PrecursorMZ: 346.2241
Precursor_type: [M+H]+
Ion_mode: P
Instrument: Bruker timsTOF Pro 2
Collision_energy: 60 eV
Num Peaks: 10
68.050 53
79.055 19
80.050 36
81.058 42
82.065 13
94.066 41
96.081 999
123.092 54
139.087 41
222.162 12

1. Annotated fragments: 139.087 C7H11N2O+, 123.092 C7H11N2+, 96.081 C6H10N+, 94.066 C6H8N+, 81.058 C5H7N+, 80.050 C5H6N+, 68.050 C4H6N+
2. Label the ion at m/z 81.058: C5H7N+
3. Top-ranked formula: C18H27N5O2
4. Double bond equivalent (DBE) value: 8
5. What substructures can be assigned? tertiary amine; piperidine
6. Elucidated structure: CC(C)(C)c1nc(CN2CCCCC2c2nnc(C3CCC3)o2)no1
